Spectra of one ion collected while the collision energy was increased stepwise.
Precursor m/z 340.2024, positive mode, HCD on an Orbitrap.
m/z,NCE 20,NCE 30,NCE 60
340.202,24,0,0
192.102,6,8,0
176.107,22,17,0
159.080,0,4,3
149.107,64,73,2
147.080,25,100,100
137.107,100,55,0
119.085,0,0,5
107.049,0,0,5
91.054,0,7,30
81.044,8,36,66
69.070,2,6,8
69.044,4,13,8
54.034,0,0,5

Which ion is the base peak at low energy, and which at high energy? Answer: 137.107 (C8H13N2+) and 147.080 (C10H11O+), respectively.
ADDUCT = [M+H]+
FORMULA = C20H25N3O2
SMILES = COc1cccc2c1C(C(=O)NCc1cnn(CC3CCC3)c1)CC2
